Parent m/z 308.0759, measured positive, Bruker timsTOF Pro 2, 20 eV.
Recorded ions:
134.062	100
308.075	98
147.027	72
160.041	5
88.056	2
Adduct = [M+H]+
Formula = C15H14FNO3S
Smiles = C1N(C(=O)Cc2csc3ccccc23)CCC1(F)C(=O)O
